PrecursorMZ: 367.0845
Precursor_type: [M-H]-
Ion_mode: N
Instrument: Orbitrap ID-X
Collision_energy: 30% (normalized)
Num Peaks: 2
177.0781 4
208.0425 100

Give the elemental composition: C16H15F3N4OS. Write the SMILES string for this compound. CCCc1cc(=O)nc2[nH]nc(SCc3cccc(C(F)(F)F)c3)n12.
